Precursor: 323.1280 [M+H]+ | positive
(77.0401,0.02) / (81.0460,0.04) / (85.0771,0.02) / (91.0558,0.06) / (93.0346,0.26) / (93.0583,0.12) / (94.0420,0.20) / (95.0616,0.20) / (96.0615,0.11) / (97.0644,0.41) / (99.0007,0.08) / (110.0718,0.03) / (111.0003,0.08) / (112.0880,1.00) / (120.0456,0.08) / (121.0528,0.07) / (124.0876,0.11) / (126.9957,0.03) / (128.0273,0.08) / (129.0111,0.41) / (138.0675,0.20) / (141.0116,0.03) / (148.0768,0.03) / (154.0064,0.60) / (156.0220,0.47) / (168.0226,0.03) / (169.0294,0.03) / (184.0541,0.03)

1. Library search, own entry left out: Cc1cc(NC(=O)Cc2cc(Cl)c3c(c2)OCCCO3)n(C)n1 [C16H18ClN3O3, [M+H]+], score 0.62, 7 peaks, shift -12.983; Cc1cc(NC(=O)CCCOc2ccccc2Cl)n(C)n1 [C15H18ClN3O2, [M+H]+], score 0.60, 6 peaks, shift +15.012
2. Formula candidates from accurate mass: C12H22N2O6S (+2.7 ppm), C15H19ClN4O2 (+3.3 ppm), C14H19N4O3P (+3.9 ppm), C14H27O2PS2 (+5.3 ppm); 59 CHNOPSFCl formulas within 10 ppm
3. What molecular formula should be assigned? C15H19ClN4O2
4. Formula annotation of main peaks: 156.0220 C7H7ClNO+; 154.0064 C7H5ClNO+; 112.0880 C5H10N3+
5. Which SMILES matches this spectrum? CCOc1c(Cl)cccc1NCC(=O)Nc1cc(C)nn1C
6. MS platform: Bruker timsTOF Pro 2
7. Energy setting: 60 eV
8. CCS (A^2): 174.5
